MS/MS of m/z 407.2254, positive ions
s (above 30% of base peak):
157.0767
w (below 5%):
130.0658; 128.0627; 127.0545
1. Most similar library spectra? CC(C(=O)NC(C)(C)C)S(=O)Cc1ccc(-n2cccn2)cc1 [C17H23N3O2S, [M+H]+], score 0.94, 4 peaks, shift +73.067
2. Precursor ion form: [M+H]+
3. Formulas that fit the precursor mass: C12H31FN6O8 (-1.5 ppm), C24H27FN4O (+3.0 ppm), C24H35FS2 (+4.2 ppm), C18H32ClFN4O3 (+8.4 ppm); 79 CHNOPSFCl formulas within 10 ppm
4. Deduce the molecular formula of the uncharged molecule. C24H27FN4O
5. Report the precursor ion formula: C24H28FN4O+
6. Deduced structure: c1cnn(-c2ccc(CN3CCC(C(=O)NCc4ccc(C)c(F)c4)CC3)cc2)c1
7. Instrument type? Bruker timsTOF Pro 2
8. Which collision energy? 40 eV
9. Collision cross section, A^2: 201.7
